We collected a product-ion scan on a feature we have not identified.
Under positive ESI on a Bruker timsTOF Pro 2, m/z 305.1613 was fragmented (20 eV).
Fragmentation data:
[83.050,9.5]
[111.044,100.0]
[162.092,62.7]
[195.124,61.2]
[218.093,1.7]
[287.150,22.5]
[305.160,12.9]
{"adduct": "[M+H]+", "formula": "C15H20N4O3", "groups": "amide, alcohol, tertiary amine, pyrrolidine, furan, pyrazole", "smiles": "CC(=O)Nc1ccn(C2CCN(Cc3ccc(CO)o3)C2)n1", "name": "N-[1-(1-{[5-(hydroxymethyl)furan-2-yl]methyl}pyrrolidin-3-yl)-1H-pyrazol-3-yl]acetamide"}
